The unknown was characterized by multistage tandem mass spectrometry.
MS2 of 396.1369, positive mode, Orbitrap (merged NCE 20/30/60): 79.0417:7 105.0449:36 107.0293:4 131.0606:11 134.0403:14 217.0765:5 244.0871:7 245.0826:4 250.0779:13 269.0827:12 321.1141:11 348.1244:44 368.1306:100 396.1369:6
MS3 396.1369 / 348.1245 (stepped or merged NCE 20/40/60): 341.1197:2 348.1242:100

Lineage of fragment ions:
C22H15FN7+, minus FHN2 gives C22H14N5+
Which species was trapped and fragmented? [M+H]+. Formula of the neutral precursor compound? C22H14FN7. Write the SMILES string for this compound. Fc1ccccc1-c1nc(-c2cccnc2)ncc1-c1nnnn1-c1ccccc1.
